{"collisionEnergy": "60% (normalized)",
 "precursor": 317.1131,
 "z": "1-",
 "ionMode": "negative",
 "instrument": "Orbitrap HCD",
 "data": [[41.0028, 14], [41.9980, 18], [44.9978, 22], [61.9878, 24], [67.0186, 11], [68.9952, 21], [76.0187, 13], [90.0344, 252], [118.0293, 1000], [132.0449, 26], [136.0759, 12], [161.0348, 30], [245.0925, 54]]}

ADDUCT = [M-H]-
NEUTRAL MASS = 318.1216
FORMULA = C16H18N2O5
SMILES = O=C(O)CCN(C(=O)c1nccc2occc12)C1CCOCC1
